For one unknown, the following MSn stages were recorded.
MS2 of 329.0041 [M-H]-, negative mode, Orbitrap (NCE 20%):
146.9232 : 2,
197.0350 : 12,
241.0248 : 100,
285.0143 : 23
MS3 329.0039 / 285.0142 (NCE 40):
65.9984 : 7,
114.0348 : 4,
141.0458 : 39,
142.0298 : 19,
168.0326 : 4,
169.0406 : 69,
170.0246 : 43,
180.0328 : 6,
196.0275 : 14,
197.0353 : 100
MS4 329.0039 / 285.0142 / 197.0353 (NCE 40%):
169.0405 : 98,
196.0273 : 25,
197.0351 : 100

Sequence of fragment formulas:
C14H5N2O8-, minus CO2 gives C13H5N2O6-, minus C2O4 gives C11H5N2O2-
1. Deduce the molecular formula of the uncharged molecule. C14H6N2O8
2. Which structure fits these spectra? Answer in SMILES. O=C(O)c1cc(C(=O)O)c2c(n1)C(=O)C(=O)c1cc(C(=O)O)[nH]c1-2
3. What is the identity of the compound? pyrroloquinoline quinone
4. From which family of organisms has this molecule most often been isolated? Theonellidae
